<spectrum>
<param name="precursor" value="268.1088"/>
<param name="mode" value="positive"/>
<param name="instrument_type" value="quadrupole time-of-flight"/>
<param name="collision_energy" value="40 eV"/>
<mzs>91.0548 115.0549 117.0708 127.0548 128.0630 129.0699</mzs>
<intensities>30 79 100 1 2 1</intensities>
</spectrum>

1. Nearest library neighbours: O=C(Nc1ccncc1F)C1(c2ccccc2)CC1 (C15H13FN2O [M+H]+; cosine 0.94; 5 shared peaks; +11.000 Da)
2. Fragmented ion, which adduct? [M+H]+
3. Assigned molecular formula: C15H13N3O2
4. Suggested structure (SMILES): c1ccccc1C1(c2nc(Cc3ccon3)no2)CC1
